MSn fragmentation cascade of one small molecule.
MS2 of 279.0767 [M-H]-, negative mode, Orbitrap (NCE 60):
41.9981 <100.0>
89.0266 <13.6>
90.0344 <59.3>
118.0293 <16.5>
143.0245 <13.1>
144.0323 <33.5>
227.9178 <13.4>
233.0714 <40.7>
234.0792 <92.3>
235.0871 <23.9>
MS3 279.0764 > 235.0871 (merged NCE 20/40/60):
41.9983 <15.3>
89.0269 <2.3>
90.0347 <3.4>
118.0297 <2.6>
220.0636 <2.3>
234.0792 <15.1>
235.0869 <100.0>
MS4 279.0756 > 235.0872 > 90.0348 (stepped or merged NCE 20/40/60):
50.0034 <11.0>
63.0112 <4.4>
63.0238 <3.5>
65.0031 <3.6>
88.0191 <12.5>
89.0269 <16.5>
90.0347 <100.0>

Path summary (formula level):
C16H11N2O3- -(CO2)-> C15H11N2O-
1. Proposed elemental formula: C16H12N2O3
2. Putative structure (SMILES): Cc1ccc(-c2noc(-c3ccc(C(=O)O)cc3)n2)cc1
